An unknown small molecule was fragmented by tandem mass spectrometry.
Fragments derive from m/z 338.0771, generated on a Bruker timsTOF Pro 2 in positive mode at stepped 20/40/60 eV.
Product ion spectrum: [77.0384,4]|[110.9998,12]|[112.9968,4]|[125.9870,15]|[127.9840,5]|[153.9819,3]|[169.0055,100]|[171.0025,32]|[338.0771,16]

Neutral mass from [M+H]+: 338.0771 - 1.0073 = 337.0698 Da.
Accurate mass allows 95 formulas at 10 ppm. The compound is C14H15ClF3NO3 (+1.7 ppm, 6 rings plus double bonds).
Diagnostic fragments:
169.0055 C8H6ClO2+, loss of C6H10F3NO
153.9819 C7H3ClO2+, loss of C7H13F3NO
125.9870 C6H3ClO+, loss of C8H13F3NO2
110.9998 C6H4Cl+, loss of C8H12F3NO3
77.0384 C6H5+, loss of C8H11ClF3NO3; phenyl
Output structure COc1cc(Cl)ccc1C(=O)N1CCCC(O)(C(F)(F)F)C1, formula C14H15ClF3NO3.
